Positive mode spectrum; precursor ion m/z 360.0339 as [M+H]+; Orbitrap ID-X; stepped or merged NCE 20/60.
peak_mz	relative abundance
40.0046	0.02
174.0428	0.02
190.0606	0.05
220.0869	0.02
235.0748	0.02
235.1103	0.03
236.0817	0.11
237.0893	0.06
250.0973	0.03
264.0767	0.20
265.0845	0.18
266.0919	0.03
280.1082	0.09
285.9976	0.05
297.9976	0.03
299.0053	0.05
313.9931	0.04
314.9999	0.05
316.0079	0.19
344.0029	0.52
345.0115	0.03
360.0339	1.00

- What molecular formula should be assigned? C16H14BrN3O2
- Class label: Benzodiazines
- Molecular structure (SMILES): COc1cc2ncnc(Nc3cccc(Br)c3)c2cc1OC
